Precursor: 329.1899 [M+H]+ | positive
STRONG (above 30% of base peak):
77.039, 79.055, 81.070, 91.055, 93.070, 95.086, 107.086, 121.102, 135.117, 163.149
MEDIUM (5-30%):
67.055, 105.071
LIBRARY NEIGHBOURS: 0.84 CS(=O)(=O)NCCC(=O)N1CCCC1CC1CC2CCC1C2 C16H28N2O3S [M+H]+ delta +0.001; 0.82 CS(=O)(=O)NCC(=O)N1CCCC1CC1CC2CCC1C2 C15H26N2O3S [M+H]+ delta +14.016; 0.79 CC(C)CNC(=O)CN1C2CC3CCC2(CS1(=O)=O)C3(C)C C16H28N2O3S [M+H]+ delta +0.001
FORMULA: C16H28N2O3S
NAME: N-[1-(adamantan-1-yl)ethyl]-2-methanesulfonamidopropanamide
SMILES: CC(NS(C)(=O)=O)C(=O)NC(C)C12CC3CC(CC(C3)C1)C2
INSTRUMENT: Bruker timsTOF Pro 2
COLLISION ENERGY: 60 eV
CCS: 180.2
